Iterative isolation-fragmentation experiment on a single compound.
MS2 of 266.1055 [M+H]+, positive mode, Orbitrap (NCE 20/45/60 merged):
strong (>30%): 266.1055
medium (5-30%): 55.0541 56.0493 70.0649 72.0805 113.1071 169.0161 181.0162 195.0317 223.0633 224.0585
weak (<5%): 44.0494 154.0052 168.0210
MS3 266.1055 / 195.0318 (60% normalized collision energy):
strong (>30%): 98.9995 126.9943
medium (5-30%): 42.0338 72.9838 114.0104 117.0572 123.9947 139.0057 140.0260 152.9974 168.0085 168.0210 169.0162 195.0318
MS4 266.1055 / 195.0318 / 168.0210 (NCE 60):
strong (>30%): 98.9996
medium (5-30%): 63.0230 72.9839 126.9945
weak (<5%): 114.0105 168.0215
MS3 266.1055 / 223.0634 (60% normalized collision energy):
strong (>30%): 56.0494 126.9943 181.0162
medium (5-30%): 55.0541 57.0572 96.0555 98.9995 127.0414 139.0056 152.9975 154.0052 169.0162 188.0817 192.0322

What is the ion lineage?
C13H17ClN3O+, minus C4H9N gives C9H8ClN2O+, minus CHN gives C8H7ClNO+
C13H17ClN3O+, minus C2H5N gives C11H12ClN2O+
Question: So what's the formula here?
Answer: C13H16ClN3O
Question: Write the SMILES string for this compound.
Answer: CC1CCN(c2nc3cc(Cl)ccc3o2)CCN1
